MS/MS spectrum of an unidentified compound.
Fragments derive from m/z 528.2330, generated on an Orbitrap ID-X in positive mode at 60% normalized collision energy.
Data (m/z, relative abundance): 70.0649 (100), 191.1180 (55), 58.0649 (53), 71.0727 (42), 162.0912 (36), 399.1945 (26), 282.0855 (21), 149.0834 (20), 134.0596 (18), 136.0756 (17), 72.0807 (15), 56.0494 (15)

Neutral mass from [M+H]+: 528.2330 - 1.0073 = 527.2257 Da.
Mass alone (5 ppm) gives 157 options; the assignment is C26H28F3N7O2, error +0.1 ppm, RDBE 15.
Here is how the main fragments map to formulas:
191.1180 C11H15N2O+, loss of C15H14F3N5O
162.0912 C10H12NO+, loss of C16H17F3N6O
136.0756 C8H10NO+, loss of C18H19F3N6O
134.0596 C8H8NO+, loss of C18H21F3N6O
71.0727 C4H9N+, loss of C22H20F3N6O2
70.0649 C4H8N+, loss of C22H21F3N6O2
58.0649 C3H8N+, loss of C23H21F3N6O2
The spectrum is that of DCLK1-IN-1, C26H28F3N7O2, SMILES COc1cc(N2CCN(C)CC2)ccc1Nc1ncc2c(n1)N(C)c1ccccc1C(=O)N2CC(F)(F)F.
